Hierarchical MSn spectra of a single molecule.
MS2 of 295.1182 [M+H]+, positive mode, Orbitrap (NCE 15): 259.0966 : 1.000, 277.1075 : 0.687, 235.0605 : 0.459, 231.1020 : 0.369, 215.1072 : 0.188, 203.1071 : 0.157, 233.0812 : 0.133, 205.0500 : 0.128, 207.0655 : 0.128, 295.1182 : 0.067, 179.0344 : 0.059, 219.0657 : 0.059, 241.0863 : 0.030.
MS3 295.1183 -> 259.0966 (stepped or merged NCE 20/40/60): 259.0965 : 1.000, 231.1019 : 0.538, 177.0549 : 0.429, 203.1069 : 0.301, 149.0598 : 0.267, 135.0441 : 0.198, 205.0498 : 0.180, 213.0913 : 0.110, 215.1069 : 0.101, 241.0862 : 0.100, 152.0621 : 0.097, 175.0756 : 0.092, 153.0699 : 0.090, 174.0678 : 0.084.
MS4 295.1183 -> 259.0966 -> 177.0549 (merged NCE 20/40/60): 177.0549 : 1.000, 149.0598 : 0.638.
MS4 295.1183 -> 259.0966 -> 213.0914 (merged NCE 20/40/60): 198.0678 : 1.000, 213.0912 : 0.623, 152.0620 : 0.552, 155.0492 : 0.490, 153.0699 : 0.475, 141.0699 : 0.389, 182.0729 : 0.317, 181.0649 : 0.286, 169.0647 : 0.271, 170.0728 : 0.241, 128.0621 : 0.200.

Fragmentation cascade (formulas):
C15H19O6+ -(H4O2)-> C15H15O4+ -(C5H6O)-> C10H9O3+
C15H19O6+ -(H4O2)-> C15H15O4+ -(CH2O2)-> C14H13O2+
formula: C15H18O6
class: Phenylpropanoids and polyketides / Isocoumarins and derivatives
smiles: COc1cc(O)c2c(=O)oc(CC(O)CC(C)O)cc2c1
name: 3-(2,4-dihydroxypentyl)-8-hydroxy-6-methoxyisochromen-1-one
